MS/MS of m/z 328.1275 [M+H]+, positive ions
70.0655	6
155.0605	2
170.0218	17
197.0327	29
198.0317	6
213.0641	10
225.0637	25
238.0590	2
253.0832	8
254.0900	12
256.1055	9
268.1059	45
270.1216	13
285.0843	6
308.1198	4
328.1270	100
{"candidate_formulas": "C15H16F3N3O2 (+2.3 ppm), C15H19F2N3OS (-4.5 ppm), C15H22ClN3OS (+9.2 ppm); 52 CHNOPSFCl formulas within 10 ppm", "formula": "C15H16F3N3O2", "smiles": "COCC(=O)N1CCN(c2ccc(C#N)c(C(F)(F)F)c2)CC1", "name": "4-[4-(2-methoxyacetyl)piperazin-1-yl]-2-(trifluoromethyl)benzonitrile", "instrument": "Bruker timsTOF Pro 2", "collision_energy": "stepped 20/40/60 eV", "ccs": "179.5"}
